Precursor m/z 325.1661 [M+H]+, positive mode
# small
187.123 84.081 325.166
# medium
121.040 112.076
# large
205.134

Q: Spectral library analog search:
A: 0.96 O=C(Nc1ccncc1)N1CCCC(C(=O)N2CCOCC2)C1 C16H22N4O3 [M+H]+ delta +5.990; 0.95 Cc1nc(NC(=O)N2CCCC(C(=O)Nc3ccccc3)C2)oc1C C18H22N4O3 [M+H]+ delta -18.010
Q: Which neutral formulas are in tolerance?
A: C18H20N4O2 (+0.6 ppm), C18H28OS2 (+2.1 ppm), C15H24ClF3N2 (+2.5 ppm), C13H21ClN8 (+3.2 ppm), C13H20F4N4O (+4.6 ppm); 33 CHNOPSFCl formulas within 10 ppm
Q: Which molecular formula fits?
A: C18H20N4O2
Q: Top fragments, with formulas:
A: 205.134 C12H17N2O+; 121.040 C6H5N2O+; 112.076 C6H10NO+
Q: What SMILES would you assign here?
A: O=C(Nc1ccccc1)C1CCCN(C(=O)Nc2ccncc2)C1
Q: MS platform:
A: Bruker timsTOF Pro 2
Q: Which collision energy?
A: 20 eV
Q: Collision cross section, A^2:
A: 182.2
